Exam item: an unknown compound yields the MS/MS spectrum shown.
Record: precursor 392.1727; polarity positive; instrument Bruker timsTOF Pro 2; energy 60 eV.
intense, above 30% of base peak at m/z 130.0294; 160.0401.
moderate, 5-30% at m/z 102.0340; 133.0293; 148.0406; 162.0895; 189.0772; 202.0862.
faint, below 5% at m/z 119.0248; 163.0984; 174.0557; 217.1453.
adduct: [M+H]+
formula: C21H21N5O3
rdbe: 14
smiles: Cc1nn(C)c2ncc(NC(=O)C(C(C)C)N3C(=O)c4ccccc4C3=O)cc12
